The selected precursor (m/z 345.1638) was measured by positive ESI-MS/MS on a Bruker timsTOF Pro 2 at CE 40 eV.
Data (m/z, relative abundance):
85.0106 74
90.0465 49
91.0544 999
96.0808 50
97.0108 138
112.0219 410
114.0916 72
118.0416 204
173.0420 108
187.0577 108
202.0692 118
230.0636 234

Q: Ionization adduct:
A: [M+H]+
Q: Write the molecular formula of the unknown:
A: C19H24N2O2S
Q: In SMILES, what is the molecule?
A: O=C(NCc1ccsc1)c1ccc(CN2CCC(CO)CC2)cc1
